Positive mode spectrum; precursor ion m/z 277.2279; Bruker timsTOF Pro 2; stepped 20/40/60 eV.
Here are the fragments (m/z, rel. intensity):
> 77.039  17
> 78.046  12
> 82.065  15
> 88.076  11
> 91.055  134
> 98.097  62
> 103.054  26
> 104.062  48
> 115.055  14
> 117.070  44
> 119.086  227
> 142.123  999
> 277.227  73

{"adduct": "[M+H]+", "candidate_formulas": "C17H28N2O (+1.7 ppm), C14H29FN2O2 (-2.5 ppm), C15H33O2P (-4.3 ppm), C16H33ClO (-5.0 ppm), C10H25FN8 (+7.2 ppm)", "formula": "C17H28N2O", "smiles": "CCc1ccc(CNCC2CCN(CCO)CC2)cc1", "name": "2-[4-({[(4-ethylphenyl)methyl]amino}methyl)piperidin-1-yl]ethan-1-ol"}
